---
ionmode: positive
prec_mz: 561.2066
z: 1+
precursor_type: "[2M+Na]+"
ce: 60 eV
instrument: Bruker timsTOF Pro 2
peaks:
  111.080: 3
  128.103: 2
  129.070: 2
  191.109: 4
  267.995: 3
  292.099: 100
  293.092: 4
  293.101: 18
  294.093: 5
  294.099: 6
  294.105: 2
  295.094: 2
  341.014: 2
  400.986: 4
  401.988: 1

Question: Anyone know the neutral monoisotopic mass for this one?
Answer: 269.1086
Question: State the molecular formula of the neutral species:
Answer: C13H19NO3S
Question: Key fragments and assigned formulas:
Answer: 292.099 C13H19NNaO3S+, 111.080 C7H11O+
Question: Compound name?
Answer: 2-ethyl-2-{[(3-methylthiophen-2-yl)formamido]methyl}butanoic acid
Question: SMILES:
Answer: CCC(CC)(CNC(=O)c1sccc1C)C(=O)O
